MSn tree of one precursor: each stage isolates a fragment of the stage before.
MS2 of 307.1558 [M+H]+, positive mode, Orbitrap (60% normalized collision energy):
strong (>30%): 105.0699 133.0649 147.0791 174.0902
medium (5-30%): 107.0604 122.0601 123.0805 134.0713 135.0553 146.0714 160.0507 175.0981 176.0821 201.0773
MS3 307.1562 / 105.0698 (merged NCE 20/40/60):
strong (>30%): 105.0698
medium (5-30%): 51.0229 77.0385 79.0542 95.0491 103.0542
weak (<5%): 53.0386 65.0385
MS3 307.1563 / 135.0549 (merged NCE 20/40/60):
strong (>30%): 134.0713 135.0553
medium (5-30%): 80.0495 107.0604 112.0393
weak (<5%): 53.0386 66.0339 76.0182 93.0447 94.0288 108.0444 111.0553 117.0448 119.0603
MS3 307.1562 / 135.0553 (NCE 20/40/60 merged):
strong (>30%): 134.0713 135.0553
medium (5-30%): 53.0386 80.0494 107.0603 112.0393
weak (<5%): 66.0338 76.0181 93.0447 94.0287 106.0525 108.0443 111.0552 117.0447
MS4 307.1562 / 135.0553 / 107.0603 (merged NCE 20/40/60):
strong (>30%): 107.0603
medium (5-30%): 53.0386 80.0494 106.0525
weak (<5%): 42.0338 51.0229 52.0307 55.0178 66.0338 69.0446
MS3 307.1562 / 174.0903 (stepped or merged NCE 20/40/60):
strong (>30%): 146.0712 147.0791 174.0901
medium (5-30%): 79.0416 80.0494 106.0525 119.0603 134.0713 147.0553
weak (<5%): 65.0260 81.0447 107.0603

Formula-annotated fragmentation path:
C18H19N4O+, minus C10H10N4O gives C8H9+
Q: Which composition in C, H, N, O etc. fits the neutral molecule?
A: C18H18N4O
Q: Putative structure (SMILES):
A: Cc1ccc(C)c(C(=O)Nc2ccc(-n3ccnc3C)nc2)c1
